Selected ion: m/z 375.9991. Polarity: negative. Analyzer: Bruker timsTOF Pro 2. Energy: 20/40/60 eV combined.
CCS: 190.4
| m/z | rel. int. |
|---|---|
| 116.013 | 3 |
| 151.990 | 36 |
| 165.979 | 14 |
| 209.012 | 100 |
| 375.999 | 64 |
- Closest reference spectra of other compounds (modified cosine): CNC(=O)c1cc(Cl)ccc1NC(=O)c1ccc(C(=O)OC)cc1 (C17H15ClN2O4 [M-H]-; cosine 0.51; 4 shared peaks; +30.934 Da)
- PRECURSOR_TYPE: [M-H]-
- Predicted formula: C16H12ClN3O2S2
- Deduced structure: CNC(=O)c1ccc(NC(=O)c2cnc(-c3ccsc3)s2)c(Cl)c1
